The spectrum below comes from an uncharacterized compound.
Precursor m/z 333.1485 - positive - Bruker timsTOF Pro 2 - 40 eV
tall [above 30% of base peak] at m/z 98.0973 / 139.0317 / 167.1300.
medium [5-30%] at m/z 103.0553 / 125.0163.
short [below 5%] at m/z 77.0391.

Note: [M+H]+ assumed; M = 333.1485 - 1.0073 = 332.1412 Da.
Even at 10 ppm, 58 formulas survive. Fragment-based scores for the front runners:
C12H18F2N6O3 +1.1 ppm, 100%
C14H24N2O5S +1.9 ppm, 100%
C15H20N6OS -2.1 ppm, 100%
C17H21ClN4O +2.5 ppm, 100%
Equally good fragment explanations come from C17H21ClN4O and C12H18F2N6O3. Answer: C17H21ClN4O, with +2.5 ppm error and RDBE 9.
Fragment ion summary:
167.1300 C8H15N4+, loss of C9H7ClO
139.0317 C8H8Cl+, loss of C9H14N4O
125.0163 C7H6Cl+, loss of C10H16N4O; chlorobenzyl
103.0553 C8H7+, loss of C9H15ClN4O
98.0973 C6H12N+, loss of C11H10ClN3O
Substructures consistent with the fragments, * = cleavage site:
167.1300 *N1CCCC(Cn2cncn2)C1
139.0317 *CCc1ccccc1Cl
125.0163 *Cc1ccccc1Cl
103.0553 *CCc1ccccc1*
The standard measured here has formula C17H21ClN4O and structure O=C(CCc1ccccc1Cl)N1CCCC(Cn2cncn2)C1.
